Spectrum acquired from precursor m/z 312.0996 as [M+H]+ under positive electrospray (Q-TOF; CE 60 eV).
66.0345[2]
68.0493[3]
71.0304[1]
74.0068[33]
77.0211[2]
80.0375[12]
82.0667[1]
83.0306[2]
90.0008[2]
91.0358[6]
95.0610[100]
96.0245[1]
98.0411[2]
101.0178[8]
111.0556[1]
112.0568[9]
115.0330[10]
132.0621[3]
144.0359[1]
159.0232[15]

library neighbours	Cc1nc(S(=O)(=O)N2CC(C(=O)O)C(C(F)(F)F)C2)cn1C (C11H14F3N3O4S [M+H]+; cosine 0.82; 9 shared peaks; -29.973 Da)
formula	C11H16F3N3O2S
precursor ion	C11H17F3N3O2S+
fragments	132.0621 C6H8F2N+, 115.0330 C4H7N2S+, 91.0358 C4H5F2+
groups	sulfonamide, imidazole, trifluoromethyl
smiles	Cc1nc(S(=O)(=O)N2CC(C)(CC(F)(F)F)C2)cn1C
